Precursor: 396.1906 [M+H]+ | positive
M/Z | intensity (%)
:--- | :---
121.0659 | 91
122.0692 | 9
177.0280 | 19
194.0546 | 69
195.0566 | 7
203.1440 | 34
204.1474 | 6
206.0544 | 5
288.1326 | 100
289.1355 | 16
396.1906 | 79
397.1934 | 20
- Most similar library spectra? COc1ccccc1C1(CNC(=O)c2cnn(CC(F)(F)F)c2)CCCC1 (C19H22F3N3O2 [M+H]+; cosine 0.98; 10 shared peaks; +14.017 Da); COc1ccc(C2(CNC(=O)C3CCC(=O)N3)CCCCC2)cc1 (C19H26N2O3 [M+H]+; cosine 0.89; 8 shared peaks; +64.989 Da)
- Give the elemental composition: C20H24F3N3O2
- Number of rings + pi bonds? 9
- Structure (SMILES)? COc1ccc(C2(CNC(=O)c3cnn(CC(F)(F)F)c3)CCCCC2)cc1
- Instrument: Bruker timsTOF Pro 2
- Which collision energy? 20 eV
- Collision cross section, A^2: 192.6
